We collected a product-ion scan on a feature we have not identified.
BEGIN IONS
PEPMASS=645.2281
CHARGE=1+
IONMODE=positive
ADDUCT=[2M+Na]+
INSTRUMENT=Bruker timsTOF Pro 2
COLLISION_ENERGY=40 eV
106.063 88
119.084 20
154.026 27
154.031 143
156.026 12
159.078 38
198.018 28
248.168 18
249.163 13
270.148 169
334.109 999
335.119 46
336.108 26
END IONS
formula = C15H21NO4S
smiles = c1cc(CS(=O)(=O)N2CCCCC2C(=O)O)ccc1CC
